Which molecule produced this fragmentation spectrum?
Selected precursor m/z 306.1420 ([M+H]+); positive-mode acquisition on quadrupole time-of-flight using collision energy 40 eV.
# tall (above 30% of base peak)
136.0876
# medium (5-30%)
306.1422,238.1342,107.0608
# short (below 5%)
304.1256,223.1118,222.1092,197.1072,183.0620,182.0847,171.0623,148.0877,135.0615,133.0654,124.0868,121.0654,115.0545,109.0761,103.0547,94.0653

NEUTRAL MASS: 305.1340
PRECURSOR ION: C16H18F2N3O+
FRAGMENTS: 238.1342 C15H16N3+, 115.0545 C9H7+, 107.0608 C6H7N2+
FORMULA: C16H17F2N3O
RDBE: 9
GROUPS: benzene ring; pyrimidine
NAME: 7-(difluoromethoxy)-2-(4,6-dimethylpyrimidin-2-yl)-1,2,3,4-tetrahydroisoquinoline
SMILES: Cc1cc(C)nc(N2CCc3ccc(OC(F)F)cc3C2)n1
